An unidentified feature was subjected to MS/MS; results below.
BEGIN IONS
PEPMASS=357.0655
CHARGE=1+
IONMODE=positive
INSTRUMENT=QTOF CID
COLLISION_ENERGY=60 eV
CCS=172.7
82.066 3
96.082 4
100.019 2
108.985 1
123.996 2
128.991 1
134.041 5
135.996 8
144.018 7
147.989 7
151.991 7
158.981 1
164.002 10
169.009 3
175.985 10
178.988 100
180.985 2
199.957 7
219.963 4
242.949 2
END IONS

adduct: [M+H]+
neutral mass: 356.0573
precursor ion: C13H17ClF3N2O2S+
fragments: 219.963 C7H4ClFNO2S+, 199.957 C7H3ClNO2S+, 144.018 C7H3F3+
formula: C13H16ClF3N2O2S
rdbe: 5
groups: primary amine; sulfonamide; benzene ring; piperidine; trifluoromethyl; aryl chloride
smiles: CC1CC(N)CCN1S(=O)(=O)c1ccc(Cl)cc1C(F)(F)F
